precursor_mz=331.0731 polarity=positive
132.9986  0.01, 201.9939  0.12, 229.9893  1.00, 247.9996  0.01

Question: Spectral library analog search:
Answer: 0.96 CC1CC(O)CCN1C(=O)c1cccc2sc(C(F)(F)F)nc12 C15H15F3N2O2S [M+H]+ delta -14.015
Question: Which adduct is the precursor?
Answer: [M+H]+
Question: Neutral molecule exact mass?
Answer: 330.0650
Question: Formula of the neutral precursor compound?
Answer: C14H13F3N2O2S
Question: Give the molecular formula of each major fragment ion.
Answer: 229.9893 C9H3F3NOS+; 201.9939 C8H3F3NS+
Question: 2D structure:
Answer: CC1(O)CCN(C(=O)c2cccc3sc(C(F)(F)F)nc23)C1
Question: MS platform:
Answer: Bruker timsTOF Pro 2
Question: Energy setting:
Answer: 40 eV
Question: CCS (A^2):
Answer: 166.0
